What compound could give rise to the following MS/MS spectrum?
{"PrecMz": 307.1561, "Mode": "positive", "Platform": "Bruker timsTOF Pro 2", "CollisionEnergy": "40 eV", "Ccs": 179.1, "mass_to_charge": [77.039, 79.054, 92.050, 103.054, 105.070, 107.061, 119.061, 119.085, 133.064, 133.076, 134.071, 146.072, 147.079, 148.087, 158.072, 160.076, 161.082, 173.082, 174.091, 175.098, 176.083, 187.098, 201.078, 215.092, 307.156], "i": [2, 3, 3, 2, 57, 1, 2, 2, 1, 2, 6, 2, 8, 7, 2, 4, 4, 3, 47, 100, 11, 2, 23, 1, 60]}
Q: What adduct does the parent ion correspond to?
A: [M+H]+
Q: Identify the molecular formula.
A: C18H18N4O
Q: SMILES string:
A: C(=O)(Cc1ccccc1C)Nc1cccc(-c2nncn2C)c1
